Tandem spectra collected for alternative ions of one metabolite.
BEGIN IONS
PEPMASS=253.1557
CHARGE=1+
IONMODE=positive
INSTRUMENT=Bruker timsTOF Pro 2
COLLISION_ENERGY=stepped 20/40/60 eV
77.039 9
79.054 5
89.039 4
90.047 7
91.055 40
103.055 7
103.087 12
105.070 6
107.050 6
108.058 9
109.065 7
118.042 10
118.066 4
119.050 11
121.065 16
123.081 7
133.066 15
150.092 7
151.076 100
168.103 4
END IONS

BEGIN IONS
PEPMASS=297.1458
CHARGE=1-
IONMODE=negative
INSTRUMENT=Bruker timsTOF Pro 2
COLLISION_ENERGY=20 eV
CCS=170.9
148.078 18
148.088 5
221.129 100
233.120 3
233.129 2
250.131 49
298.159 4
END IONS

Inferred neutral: 252.1484 from 253.1557 as [M+H]+, 252.1476 from 297.1458 as [M+HCOO]-
1. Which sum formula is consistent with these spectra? C13H20N2O3
2. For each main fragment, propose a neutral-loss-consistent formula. from the [M+H]+ precursor, 151.076 C9H11O2+; 133.066 C9H9O+; 121.065 C8H9O+; 103.087 C4H11N2O+; 91.055 C7H7+
3. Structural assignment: COc1cccc(C(CO)NC(=O)NC(C)C)c1
4. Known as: 1-[2-hydroxy-1-(3-methoxyphenyl)ethyl]-3-(propan-2-yl)urea
